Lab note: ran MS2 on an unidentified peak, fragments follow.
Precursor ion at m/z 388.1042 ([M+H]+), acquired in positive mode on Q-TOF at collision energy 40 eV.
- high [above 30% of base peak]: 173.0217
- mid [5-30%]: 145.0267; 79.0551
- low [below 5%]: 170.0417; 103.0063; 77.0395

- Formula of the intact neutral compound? C17H17ClF3N3O2
- Give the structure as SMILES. O=C(NC1CC(Cn2cc(Cl)cn2)CC1O)c1ccccc1C(F)(F)F
- Compound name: rac-N-[(1R,2R)-4-[(4-chloro-1H-pyrazol-1-yl)methyl]-2-hydroxycyclopentyl]-2-(trifluoromethyl)benzamide
